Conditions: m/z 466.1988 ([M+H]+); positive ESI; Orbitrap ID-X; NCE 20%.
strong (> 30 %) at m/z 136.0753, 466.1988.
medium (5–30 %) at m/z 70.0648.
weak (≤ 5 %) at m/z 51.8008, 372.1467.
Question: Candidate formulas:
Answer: C26H23N7O2 (+0.4 ppm), C16H36ClN3O8S (+0.8 ppm), C12H29F2N9O6S (-3.1 ppm), C17H28F5N3O6 (+3.6 ppm), C22H28F5NO4 (-5.0 ppm); 104 CHNOPSFCl formulas within 5 ppm
Question: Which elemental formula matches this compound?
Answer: C26H23N7O2
Question: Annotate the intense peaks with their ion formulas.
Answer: 372.1467 C21H18N5O2+; 136.0753 C8H10NO+; 70.0648 C4H8N+
Question: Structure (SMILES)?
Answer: CC#CC(=O)N1CCCC1c1nc(-c2ccc(C(=O)Nc3ccccn3)cc2)c2c(N)nccn12
Question: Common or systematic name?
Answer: Acalabrutinib
